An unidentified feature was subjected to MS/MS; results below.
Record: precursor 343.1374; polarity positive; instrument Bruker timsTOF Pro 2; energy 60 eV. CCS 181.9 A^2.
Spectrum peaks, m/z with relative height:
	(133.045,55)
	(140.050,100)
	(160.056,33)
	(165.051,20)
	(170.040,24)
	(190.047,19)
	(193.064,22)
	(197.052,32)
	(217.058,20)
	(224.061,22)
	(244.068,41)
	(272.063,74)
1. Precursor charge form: [M+H]+
2. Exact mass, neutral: 342.1292
3. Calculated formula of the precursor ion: C18H17F2N4O+
4. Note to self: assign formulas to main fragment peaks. 272.063 C14H8F2N3O+; 244.068 C13H8F2N3+; 224.061 C13H7FN3+
5. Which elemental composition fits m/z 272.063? C14H8F2N3O+
6. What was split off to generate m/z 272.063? C4H9N
7. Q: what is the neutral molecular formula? C18H16F2N4O
8. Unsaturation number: 12
9. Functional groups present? amide, benzene ring, pyrazole, pyrimidine
10. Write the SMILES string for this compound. O=C(NCC1CC1)c1cnn2c(C(F)F)cc(-c3ccccc3)nc12
